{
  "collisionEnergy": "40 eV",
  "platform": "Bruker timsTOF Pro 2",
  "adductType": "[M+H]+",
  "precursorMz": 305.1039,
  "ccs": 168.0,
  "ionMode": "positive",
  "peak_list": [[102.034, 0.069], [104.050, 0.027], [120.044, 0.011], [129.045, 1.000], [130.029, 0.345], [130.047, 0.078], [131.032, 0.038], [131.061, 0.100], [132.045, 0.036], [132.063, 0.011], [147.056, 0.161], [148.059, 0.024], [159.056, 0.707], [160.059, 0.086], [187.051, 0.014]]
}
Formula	C17H12N4O2
Smiles	N#Cc1ccccc1NC(=O)Cn1cnc2ccccc2c1=O
Name	N-(2-cyanophenyl)-2-(4-oxo-3,4-dihydroquinazolin-3-yl)acetamide
